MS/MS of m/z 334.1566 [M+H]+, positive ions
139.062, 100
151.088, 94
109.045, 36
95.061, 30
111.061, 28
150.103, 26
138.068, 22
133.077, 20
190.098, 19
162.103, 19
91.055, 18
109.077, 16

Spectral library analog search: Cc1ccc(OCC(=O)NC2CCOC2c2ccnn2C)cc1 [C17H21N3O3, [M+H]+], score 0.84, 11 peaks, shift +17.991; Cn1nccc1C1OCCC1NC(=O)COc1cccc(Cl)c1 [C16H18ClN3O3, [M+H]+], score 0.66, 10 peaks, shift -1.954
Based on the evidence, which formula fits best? C17H20FN3O3
Motif-indicating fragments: 109.045 = fluorobenzyl
What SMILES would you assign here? Cc1ccc(F)c(OCC(=O)NC2CCOC2c2ccnn2C)c1
Instrument: Bruker timsTOF Pro 2
Collision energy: 40 eV
Collision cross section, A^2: 181.8
